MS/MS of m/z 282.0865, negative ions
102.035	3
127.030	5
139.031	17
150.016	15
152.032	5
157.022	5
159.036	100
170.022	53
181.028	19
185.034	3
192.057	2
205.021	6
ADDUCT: [M-H]-
FORMULA: C13H12F3N3O
PRECURSOR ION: C13H11F3N3O-
RDBE: 8
SMILES: C=CCNC(=O)CNc1ccc(C(F)(F)F)c(C#N)c1
INSTRUMENT: Bruker timsTOF Pro 2
COLLISION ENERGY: 40 eV
CCS: 157.2
